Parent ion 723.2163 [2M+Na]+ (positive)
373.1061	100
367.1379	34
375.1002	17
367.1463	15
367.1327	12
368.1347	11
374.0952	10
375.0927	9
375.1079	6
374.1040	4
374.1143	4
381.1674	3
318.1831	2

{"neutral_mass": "350.1146", "formula": "C16H19ClN4O3", "instrument": "Bruker timsTOF Pro 2", "collision_energy": "20 eV", "ccs": "254.3"}
